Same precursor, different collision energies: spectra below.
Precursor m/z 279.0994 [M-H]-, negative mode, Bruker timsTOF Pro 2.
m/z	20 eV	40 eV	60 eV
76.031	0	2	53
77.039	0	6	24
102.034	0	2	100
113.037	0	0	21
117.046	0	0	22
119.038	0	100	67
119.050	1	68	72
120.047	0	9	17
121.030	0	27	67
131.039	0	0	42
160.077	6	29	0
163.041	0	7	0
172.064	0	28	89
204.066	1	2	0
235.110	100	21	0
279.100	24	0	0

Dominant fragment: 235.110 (C12H15N2O3-) at low energy, 102.034 (C7H4N-) at high energy.
fragments	235.110 C12H15N2O3-, 160.077 C10H10NO-, 131.039 C8H5NO-, 121.030 C7H5O2-, 120.047 C7H6NO-, 119.038 C7H5NO-, 113.037 C4H5N2O2-, 102.034 C7H4N-
formula	C13H16N2O5
smiles	COCC(C)(NC(=O)c1ccc(C(=O)O)cc1)C(N)=O
